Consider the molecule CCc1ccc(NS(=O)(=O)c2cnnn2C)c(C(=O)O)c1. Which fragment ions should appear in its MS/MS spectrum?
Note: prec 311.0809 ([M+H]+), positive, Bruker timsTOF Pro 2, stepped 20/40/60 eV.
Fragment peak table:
[(311.0813, 29), (293.0707, 100), (201.1029, 14), (186.0788, 12), (172.0761, 11), (171.0557, 39), (165.0791, 26), (160.0761, 26), (150.0555, 10), (145.0523, 10), (132.0452, 15), (130.0655, 15), (120.0809, 10), (117.0577, 13), (91.0547, 13), (77.0392, 10)]
CCS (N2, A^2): 166.5
